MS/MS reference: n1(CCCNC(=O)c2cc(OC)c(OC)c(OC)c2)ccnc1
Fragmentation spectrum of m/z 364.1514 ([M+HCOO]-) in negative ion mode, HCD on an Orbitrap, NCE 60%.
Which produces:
* <44.998, 1.00>
* <67.030, 0.28> <C3H3N2->
* <193.037, 0.03> <C9H7NO4->
* <207.053, 0.02> <C10H9NO4->
* <208.061, 0.06> <C10H10NO4->
